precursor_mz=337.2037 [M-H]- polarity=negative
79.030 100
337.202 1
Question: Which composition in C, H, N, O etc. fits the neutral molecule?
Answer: C20H26N4O
Question: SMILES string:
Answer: C1(CC)(CNC(=O)c2ccnnc2)CCN(Cc2ccccc2)CC1
Question: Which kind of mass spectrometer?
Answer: Bruker timsTOF Pro 2
Question: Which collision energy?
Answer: 40 eV
Question: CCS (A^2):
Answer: 193.4
